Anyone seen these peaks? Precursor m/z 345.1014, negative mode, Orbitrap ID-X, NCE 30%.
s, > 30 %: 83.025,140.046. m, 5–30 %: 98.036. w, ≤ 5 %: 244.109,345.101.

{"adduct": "[M-H]-", "formula": "C16H18N4O3S", "precursor_ion": "C16H17N4O3S-", "fragments": "140.046 C5H6N3O2-; 98.036 C3H4N3O-; 83.025 C3H3N2O-", "groups": "amide; lactam; thioether; benzene ring", "smiles": "c12c(C)cc(C)cc1C1(SC(NC(C)=O)=NN1C(C)=O)C(=O)N2C"}
